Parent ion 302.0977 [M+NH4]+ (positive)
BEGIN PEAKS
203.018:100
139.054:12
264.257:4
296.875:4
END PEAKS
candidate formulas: C14H17ClO2S (+0.3 ppm), C12H13FN2O3S (+2.8 ppm), C10H15F2O5P (+4.8 ppm), C15H9F5 (+5.0 ppm); 47 CHNOPSFCl formulas within 10 ppm
formula: C12H13FN2O3S
rdbe: 7
groups: methoxy, nitrile, sulfonamide, benzene ring, aryl fluoride
smiles: O=S(=O)(NC1(C#N)CC1)c1ccc(OC)c(F)c1C
instrument: Bruker timsTOF Pro 2
collision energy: 20 eV
ccs: 169.5
